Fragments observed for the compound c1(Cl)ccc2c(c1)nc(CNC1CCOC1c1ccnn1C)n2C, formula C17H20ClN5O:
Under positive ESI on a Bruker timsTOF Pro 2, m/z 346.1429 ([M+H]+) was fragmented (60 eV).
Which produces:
179.0376:100 167.0372:27 164.0133:12 144.0683:33 143.0612:15 137.0033:14 132.0686:12 126.0111:25 117.0579:16 98.9999:12 95.0607:34
CCS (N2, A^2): 176.3
